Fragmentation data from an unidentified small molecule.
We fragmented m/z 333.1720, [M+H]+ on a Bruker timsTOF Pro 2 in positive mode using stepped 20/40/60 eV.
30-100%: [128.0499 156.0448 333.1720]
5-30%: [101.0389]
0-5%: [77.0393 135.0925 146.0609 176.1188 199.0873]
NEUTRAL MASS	332.1637
PRECURSOR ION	C20H21N4O+
FRAGMENTS	156.0448 C10H6NO+; 128.0499 C9H6N+
FORMULA	C20H20N4O
RDBE	13
GROUPS	amide; aniline nitrogen; benzene ring; pyridine; piperazine
SMILES	c1cc(C)cc(N2CCN(C(=O)c3cncc4ccccc34)CC2)n1
NAME	4-[4-(4-methylpyridin-2-yl)piperazine-1-carbonyl]isoquinoline
